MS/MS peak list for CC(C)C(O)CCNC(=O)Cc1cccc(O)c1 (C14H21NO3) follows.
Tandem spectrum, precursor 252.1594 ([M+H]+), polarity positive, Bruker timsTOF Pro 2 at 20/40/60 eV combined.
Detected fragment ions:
strong (>30%): 107.0501 [C7H7O+] 234.1497 [C14H20NO2+]
medium (5-30%): 77.0396 [C6H5+] 83.0863 [C6H11+] 100.1127 [C6H14N+] 135.0447 [C8H7O2+] 136.0767 [C8H10NO+] 152.0710 [C8H10NO2+] 164.0710 [C9H10NO2+]
weak (<5%): 79.0545 [C6H7+]
